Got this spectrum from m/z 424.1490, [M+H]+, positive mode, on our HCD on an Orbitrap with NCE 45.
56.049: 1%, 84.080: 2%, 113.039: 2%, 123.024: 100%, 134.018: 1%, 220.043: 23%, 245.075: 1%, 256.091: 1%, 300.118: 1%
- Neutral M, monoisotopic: 423.1417
- Chemical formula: C23H22FN3O2S
- Top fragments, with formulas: 123.024 C7H4FO+
- SMILES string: O=C(c1ccc(F)cc1)N1CCCN(C(=O)c2csc(Cc3ccccc3)n2)CC1
